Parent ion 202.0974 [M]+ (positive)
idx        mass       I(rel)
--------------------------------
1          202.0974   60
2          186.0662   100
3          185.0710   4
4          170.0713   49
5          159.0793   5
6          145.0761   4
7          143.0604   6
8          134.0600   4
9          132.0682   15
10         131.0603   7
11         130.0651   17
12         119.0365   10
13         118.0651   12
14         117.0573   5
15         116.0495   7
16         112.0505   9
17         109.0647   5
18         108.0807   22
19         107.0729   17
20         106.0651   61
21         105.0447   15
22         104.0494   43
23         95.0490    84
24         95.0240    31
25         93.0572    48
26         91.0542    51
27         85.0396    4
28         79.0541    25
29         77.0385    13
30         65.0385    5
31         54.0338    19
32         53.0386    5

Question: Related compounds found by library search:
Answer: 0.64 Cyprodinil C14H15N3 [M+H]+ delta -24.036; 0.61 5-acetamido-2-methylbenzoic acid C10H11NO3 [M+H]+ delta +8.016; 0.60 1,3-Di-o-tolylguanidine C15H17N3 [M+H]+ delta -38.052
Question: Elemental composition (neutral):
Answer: C11H12N3O+
Question: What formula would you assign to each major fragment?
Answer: 186.0662 C10H8N3O+; 170.0713 C10H8N3+; 95.0240 C4H3N2O+
Question: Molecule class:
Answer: Organoheterocyclic compounds > Diazines > Pyridazines and derivatives
Question: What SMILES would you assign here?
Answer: c1ccccc1-[n+]1ncc(N)cc1OC
Question: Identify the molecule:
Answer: amezinium
Question: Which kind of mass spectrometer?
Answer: Orbitrap ID-X
Question: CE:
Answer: NCE 45
